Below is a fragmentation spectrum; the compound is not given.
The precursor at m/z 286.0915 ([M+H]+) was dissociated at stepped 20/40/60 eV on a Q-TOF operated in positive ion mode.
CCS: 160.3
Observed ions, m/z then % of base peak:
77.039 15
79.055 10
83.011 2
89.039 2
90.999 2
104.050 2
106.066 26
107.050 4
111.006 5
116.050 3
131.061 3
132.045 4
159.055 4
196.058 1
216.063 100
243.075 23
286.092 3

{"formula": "C11H10F3N5O", "smiles": "O=C(CC(F)(F)F)Nc1cccc(Cc2nn[nH]n2)c1", "name": "3,3,3-trifluoro-N-{3-[(2H-1,2,3,4-tetrazol-5-yl)methyl]phenyl}propanamide"}
